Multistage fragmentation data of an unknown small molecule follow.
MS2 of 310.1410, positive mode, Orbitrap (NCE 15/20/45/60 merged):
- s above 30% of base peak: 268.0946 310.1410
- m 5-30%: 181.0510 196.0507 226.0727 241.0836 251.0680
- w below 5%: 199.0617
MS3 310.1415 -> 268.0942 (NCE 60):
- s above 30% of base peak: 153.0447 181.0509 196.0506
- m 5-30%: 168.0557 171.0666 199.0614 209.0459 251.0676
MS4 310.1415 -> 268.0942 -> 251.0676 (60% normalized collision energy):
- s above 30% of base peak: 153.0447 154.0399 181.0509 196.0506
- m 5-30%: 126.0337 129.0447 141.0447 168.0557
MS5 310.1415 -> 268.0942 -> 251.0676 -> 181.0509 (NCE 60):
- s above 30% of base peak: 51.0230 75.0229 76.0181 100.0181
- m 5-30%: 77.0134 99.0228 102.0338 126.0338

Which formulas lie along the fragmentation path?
C15H16N7O+ -(C3H6)-> C12H10N7O+ -(H3N)-> C12H7N6O+
ADDUCT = [M+H]+
FORMULA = C15H15N7O
CLASS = Organoheterocyclic compounds / Benzoxazoles
SMILES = CC(C)n1nc(-c2ccc3oc(N)nc3c2)c2c(N)ncnc21
NAME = Sapanisertib
